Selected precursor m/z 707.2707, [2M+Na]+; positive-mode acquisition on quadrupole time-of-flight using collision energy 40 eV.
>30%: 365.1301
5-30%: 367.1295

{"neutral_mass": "342.1402", "formula": "C19H22N2O2S"}
